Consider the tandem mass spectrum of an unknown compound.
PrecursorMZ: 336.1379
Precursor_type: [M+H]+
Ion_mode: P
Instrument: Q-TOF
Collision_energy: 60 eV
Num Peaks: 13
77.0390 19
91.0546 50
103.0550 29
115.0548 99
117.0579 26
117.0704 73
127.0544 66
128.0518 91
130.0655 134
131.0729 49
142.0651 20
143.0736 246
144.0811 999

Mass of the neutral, [M+H]+ basis: 336.1379 - 1.0073 = 335.1306 Da
Exam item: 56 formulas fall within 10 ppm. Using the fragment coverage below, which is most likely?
C14H15F2N7O 0.0 ppm, 100%
C16H21N3O3S +0.8 ppm, 100%
C21H18FNO2 -4.6 ppm, 100%
C9H18FN9O2S +5.4 ppm, 100%
C14H18FN7S -6.6 ppm, 100%
Both C16H21N3O3S and C14H15F2N7O annotate the same product ions, yet the formula is C16H21N3O3S (+0.8 ppm, RDBE 8).
Fragment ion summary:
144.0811 C10H10N+, loss of C6H12N2O3S
143.0736 C10H9N+, loss of C6H13N2O3S
131.0729 C9H9N+, loss of C7H13N2O3S
130.0655 C9H8N+, loss of C7H14N2O3S
127.0544 C10H7+, loss of C6H15N3O3S
115.0548 C9H7+, loss of C7H15N3O3S
Which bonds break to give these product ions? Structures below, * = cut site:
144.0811 *Cn1c(C)cc2ccccc21
143.0736 *Cn1c(C)cc2ccccc21
131.0729 *n1c(C)cc2ccccc21
130.0655 *n1c(C)cc2ccccc21
What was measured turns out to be Cc1cc2ccccc2n1CC(=O)N1CCN(S(C)(=O)=O)CC1, i.e. C16H21N3O3S.
